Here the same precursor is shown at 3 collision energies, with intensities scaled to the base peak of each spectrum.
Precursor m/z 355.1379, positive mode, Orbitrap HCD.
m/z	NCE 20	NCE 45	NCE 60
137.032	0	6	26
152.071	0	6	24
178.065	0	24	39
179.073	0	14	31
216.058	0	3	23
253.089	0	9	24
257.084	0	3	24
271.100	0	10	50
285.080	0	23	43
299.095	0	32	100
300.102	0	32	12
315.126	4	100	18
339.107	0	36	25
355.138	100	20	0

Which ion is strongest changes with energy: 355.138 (C16H18F3N4O2+) at the low end, 299.095 (C15H12FN4O2+) at the high end.
{"adduct": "[M+H]+", "fragments": "339.107 C15H14F3N4O2+, 315.126 C16H16FN4O2+, 300.102 C15H13FN4O2+, 299.095 C15H12FN4O2+, 285.080 C14H10FN4O2+, 179.073 C8H8FN4+, 152.071 C8H10NO2+", "formula": "C16H17F3N4O2", "smiles": "COc1ccc(Nc2ncc(C(F)(F)F)c(NC3CC3)n2)cc1OC"}
